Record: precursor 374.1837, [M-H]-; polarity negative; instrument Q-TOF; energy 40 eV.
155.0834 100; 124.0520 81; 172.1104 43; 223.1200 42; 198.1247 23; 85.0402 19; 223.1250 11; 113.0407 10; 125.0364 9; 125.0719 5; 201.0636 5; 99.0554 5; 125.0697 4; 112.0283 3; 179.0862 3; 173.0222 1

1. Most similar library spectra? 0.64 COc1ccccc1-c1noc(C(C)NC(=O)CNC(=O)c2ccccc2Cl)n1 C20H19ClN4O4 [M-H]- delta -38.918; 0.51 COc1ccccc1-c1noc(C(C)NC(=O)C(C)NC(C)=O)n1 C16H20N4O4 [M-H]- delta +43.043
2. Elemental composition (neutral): C18H25N5O4
3. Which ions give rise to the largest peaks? 223.1200 C10H15N4O2-, 198.1247 C9H16N3O2-, 172.1104 C7H14N3O2-, 155.0834 C7H11N2O2-, 124.0520 C5H6N3O-
4. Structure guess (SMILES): COc1ccccc1-c1noc(C(C)NC(=O)CNC(=O)C(N)C(C)C)n1
